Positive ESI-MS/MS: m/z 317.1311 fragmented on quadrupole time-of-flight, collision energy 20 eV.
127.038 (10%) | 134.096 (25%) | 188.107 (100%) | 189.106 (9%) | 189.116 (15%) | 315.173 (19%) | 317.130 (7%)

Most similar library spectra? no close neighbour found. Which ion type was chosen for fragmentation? [M+H-CH3OH]+. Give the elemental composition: C18H24N2O3S. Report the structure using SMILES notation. COCC(C)(NC(=O)CCn1c(C)c(C)sc1=O)c1ccccc1.
